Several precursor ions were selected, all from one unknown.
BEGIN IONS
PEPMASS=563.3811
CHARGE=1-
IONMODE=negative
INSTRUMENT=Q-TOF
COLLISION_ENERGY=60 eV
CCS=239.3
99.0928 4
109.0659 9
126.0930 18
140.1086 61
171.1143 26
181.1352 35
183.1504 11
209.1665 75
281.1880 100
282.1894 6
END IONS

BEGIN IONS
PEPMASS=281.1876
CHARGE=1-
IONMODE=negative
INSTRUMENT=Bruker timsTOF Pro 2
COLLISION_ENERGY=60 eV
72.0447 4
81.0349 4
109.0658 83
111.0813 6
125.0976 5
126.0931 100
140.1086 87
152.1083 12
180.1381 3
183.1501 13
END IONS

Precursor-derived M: 282.1942 from 563.3811 as [2M-H]-, 282.1949 from 281.1876 as [M-H]-.
Formula:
C15H26N2O3
Peak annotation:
from the [2M-H]- precursor, 281.1880 C15H25N2O3-, 209.1665 C12H21N2O-, 181.1352 C10H17N2O-, 171.1143 C8H15N2O2-, 140.1086 C8H14NO-
Structure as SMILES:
O=C(O)CCN1CCCN(C(=O)CC2CCCC2)CC1
